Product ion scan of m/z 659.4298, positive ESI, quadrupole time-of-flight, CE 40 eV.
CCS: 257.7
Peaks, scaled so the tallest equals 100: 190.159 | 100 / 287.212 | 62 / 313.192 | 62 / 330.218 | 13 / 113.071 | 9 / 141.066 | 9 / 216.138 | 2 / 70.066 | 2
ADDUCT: [2M+H]+
FORMULA: C19H27N3O2
SMILES: c1(C)cc(C)cc(C2CCN(C(=O)C3CCCN3C(N)=O)CC2)c1
